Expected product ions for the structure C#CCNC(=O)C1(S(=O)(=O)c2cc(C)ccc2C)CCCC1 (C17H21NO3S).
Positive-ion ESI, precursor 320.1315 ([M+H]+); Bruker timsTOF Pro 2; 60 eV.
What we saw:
medium at m/z 77.039 [C6H5+] 79.055 [C6H7+] 95.050 [C6H7O+] 105.070 [C8H9+] 123.027 [C7H7S+] 125.042 [C7H9S+] 151.022 [C8H7OS+].
strong at m/z 91.055 [C7H7+].
Ion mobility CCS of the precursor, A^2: 169.6
